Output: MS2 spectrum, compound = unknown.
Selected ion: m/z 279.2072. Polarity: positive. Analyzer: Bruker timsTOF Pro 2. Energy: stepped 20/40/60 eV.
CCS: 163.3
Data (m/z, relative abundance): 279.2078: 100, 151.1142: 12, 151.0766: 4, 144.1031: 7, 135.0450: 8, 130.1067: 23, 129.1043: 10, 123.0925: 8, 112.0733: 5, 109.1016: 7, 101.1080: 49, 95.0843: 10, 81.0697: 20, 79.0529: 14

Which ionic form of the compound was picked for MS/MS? [M+H-NH3]+. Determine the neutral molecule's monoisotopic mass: 295.2260. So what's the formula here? C16H29N3O2. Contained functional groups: amide, urea. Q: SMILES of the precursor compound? CC(CC(=O)N1CCCN(C(N)=O)CC1)C1CCCCC1.
